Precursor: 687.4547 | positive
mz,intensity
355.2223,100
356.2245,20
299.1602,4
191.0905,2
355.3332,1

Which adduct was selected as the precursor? [2M+Na]+. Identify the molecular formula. C17H28N6O. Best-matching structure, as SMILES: n1cc(NC(=O)NC(C)c2cn(C(C)(C)C)nc2C)cn1CCC. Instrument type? Bruker timsTOF Pro 2. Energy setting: 40 eV. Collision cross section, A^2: 269.2.
